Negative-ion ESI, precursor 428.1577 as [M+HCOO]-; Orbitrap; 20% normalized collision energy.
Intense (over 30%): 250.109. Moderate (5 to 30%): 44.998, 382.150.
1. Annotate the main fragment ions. 382.150 C19H20N5O4-
2. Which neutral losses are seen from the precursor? CH2O2 (formic acid from the adduct) to 382.150
3. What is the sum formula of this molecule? C19H21N5O4
4. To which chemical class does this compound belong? Nucleosides, nucleotides, and analogues > Purine nucleosides
5. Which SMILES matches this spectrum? OCC1OC(n2cnc3c(NC4CCc5ccccc54)ncnc32)C(O)C1O
